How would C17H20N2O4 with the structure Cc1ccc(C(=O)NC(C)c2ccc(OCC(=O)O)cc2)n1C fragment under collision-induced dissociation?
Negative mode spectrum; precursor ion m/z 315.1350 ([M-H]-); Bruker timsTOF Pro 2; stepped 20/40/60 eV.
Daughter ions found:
[119.0498, 100] [C8H7O-]
[133.0655, 3] [C9H9O-]
[137.0719, 29] [C7H9N2O-]
[257.1299, 9] [C15H17N2O2-]
[315.1369, 21] [C17H19N2O4-]
Ion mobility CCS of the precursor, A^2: 177.6
